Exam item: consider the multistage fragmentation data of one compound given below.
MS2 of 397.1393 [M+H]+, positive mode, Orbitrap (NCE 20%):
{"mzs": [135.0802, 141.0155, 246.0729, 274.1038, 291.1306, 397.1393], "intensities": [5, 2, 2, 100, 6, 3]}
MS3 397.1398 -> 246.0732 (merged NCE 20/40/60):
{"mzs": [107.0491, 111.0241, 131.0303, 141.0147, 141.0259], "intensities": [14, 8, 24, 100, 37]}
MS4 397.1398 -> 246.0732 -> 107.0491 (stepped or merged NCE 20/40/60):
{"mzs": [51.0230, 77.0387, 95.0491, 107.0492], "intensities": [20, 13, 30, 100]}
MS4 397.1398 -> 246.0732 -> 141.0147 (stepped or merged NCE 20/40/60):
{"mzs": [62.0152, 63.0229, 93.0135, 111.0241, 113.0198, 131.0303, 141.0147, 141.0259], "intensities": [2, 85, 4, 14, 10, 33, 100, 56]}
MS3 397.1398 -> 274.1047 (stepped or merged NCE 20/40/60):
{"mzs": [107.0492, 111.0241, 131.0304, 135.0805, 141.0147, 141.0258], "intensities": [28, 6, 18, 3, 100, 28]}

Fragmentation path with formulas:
C19H23F2N2O3S+ -(C5H13NO2S)-> C14H10F2NO+ -(C7H7N)-> C7H3F2O+
C19H23F2N2O3S+ -(C3H9NO2S)-> C16H14F2NO+
Proposed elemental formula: C19H22F2N2O3S. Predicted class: Benzene and substituted derivatives / Anilides. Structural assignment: CC(CNS(=O)(=O)C(C)C)c1ccc(NC(=O)c2cc(F)cc(F)c2)cc1.
